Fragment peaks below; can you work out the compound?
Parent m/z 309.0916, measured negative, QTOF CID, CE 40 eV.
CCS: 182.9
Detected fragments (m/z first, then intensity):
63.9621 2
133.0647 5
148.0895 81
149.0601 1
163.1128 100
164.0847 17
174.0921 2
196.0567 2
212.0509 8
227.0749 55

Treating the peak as [M-H]- leaves a neutral of 309.0916 + 1.0073 = 310.0989 Da.
Only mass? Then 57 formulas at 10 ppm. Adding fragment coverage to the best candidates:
C14H18N2O4S +0.5 ppm, 100%
C9H19ClN6O2S +3.2 ppm, 100%
C8H19N6O3PS +3.8 ppm, 100%
C9H13F3N6O3 -4.0 ppm, 99%
Candidates C14H18N2O4S and C9H19ClN6O2S share identical fragment coverage; final call C14H18N2O4S (+0.5 ppm, RDBE 7).
Given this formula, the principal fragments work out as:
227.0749 C11H15O3S-, loss of C3H2N2O
212.0509 C10H12O3S-, loss of C4H5N2O
163.1128 C11H15O-, loss of C3H2N2O3S
148.0895 C10H12O-, loss of C4H5N2O3S
Interpreted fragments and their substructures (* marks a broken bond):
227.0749 *S(=O)(=O)c1cc(C(C)C)c(OC)cc1C
163.1128 *c1cc(C(C)C)c(OC)cc1C
Everything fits 4-methoxy-2-methyl-N-(1,2-oxazol-3-yl)-5-(propan-2-yl)benzene-1-sulfonamide, C14H18N2O4S, SMILES COc1cc(C)c(S(=O)(=O)Nc2ccon2)cc1C(C)C.
